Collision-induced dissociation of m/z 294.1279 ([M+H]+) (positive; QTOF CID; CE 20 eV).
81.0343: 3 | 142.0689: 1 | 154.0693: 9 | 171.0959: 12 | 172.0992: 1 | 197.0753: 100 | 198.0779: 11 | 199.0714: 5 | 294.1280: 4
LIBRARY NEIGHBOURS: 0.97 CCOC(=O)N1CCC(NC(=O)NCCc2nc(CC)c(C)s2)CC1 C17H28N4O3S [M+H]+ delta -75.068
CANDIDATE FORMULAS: C9H14F3N7O (-1.9 ppm), C14H19N3O2S (+2.8 ppm), C7H19F3N5O2P (-7.6 ppm); 27 CHNOPSFCl formulas within 10 ppm
FORMULA: C14H19N3O2S
SMILES: Cc1sc(CCNC(=O)NCc2ccco2)nc1CC
NAME: 3-[2-(4-ethyl-5-methyl-1,3-thiazol-2-yl)ethyl]-1-[(furan-2-yl)methyl]urea
